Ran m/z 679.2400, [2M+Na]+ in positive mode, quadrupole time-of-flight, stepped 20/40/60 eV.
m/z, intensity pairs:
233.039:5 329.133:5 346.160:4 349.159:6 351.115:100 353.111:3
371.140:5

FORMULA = C15H21FN2O3S
FRAGMENTS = 233.039 C8H10FN2O3S+
SMILES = CC(=O)Nc1cc(S(=O)(=O)NC2CCC(C)CC2)ccc1F
